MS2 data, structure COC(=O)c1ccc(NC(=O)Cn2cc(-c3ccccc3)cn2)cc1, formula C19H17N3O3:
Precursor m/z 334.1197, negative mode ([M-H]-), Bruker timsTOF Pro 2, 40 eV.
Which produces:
91.0432 0.201 C6H5N-
118.0288 0.050 C7H4NO-
128.0490 0.047 C9H6N-
135.0326 0.474 C7H5NO2-
143.0621 0.615 C9H7N2-
150.0557 0.530 C8H8NO2-
154.0519 0.050
155.0618 1.000 C10H7N2-
157.0773 0.090 C10H9N2-
176.0350 0.059 C9H6NO3-
183.0559 0.172 C11H7N2O-
334.1159 0.032 C19H16N3O3-
